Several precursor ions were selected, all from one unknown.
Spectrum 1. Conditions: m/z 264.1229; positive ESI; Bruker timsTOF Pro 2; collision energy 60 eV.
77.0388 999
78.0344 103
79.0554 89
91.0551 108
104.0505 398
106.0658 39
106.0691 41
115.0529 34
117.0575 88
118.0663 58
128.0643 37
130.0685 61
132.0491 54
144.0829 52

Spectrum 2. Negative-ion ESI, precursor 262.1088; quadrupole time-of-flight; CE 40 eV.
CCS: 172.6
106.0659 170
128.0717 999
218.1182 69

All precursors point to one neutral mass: 263.1156 from 264.1229 as [M+H]+, 263.1161 from 262.1088 as [M-H]-.
Molecular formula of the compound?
C14H17NO4
What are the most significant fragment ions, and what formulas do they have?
from the [M-H]- precursor, 218.1182 C13H16NO2-; 128.0717 C6H10NO2-; 106.0659 C7H8N-
Give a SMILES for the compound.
COC(C(=O)Nc1ccc(C)c(C(=O)O)c1)C1CC1
